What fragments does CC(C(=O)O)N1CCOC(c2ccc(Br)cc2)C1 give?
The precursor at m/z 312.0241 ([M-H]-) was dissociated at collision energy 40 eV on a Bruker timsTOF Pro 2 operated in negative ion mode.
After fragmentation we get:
strong (>30%): 78.9184 [Br-] 196.9603 [C8H6BrO-]
medium (5-30%): 128.0715 [C6H10NO2-]
weak (<5%): 312.0251 [C13H15BrNO3-]
CCS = 167.8
